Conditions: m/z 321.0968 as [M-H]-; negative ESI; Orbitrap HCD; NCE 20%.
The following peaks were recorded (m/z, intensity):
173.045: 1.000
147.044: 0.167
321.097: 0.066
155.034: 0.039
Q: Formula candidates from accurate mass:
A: C11H19ClN4O5 (-1.0 ppm), C10H19FN6OS2 (-1.6 ppm), C16H18O7 (-3.7 ppm), C20H18O2S (+4.1 ppm); 33 CHNOPSFCl formulas within 5 ppm
Q: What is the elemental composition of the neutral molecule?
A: C16H18O7
Q: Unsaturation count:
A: 8
Q: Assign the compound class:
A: Organic oxygen compounds / Organooxygen compounds
Q: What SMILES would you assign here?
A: O=C(C=Cc1ccccc1)OC1C(O)CC(O)(C(=O)O)CC1O
Q: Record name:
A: 4-O-Cinnamoylquinic acid
